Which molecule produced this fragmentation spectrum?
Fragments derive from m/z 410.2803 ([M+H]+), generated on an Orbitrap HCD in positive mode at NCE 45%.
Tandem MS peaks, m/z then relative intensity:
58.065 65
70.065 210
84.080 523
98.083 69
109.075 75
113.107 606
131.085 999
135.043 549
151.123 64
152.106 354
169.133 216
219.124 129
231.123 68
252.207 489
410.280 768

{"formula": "C25H35N3O2", "smiles": "C1CCC(C(=O)N2CCC(OCC#CCN3CCN(C)CC3)CC2)c2ccccc21"}
